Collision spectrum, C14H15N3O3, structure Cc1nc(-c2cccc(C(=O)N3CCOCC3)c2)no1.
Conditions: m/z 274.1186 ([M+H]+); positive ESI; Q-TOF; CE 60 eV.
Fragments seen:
75.024 10 C6H3+
77.040 5 C6H5+
88.032 8 C7H4+
90.034 100 C6H4N+
104.050 6 C7H6N+
116.037 4 C7H4N2+
117.045 43 C7H5N2+
144.033 4 C8H4N2O+
